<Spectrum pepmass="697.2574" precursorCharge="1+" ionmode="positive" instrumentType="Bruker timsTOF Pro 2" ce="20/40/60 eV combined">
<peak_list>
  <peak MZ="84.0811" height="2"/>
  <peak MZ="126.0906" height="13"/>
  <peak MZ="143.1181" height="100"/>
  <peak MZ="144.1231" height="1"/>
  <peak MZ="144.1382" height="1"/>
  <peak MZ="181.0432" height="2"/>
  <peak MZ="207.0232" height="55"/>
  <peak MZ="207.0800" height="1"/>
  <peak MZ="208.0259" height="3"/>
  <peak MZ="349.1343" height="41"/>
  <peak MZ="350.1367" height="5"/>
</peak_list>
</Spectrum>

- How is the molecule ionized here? [2M+H]+
- Formula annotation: C16H20N4O3S
- Annotate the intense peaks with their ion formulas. 143.1181 C7H15N2O+; 126.0906 C7H12NO+
- How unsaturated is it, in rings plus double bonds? 9
- Molecular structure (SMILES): COc1ccc2nc(NC(=O)NC3CCN(C(C)=O)CC3)sc2c1
- What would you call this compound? 1-(1-acetylpiperidin-4-yl)-3-(6-methoxy-1,3-benzothiazol-2-yl)urea
